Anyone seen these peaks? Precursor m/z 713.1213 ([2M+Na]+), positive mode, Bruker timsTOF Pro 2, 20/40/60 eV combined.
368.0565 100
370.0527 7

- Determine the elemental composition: C17H15NO5S
- Which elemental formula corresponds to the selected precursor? C34H30N2NaO10S2+
